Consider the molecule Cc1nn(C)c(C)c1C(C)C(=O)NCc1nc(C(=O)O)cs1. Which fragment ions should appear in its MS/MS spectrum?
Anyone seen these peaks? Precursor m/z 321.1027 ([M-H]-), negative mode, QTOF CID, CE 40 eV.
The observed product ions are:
low (up to 5%): 97.9944 221.0649
mid (5 to 30%): 236.0867 70.9837
high (over 30%): 113.0176 [C4H5N2S-]
